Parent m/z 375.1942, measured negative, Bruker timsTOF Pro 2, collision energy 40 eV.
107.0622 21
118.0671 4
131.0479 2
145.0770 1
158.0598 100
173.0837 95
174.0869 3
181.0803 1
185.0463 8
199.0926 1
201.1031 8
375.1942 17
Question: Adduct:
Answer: [M-H]-
Question: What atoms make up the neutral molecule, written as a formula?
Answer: C21H24N6O
Question: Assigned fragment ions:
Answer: 201.1031 C12H13N2O-, 185.0463 C9H5N4O-, 173.0837 C9H9N4-, 118.0671 C8H8N-, 107.0622 C6H7N2-
Question: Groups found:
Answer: amide, benzene ring, pyridine, piperidine
Question: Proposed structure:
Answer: Cc1ccc(N2CCC(C(=O)Nc3ccc(-c4ncn(C)n4)cc3)CC2)nc1
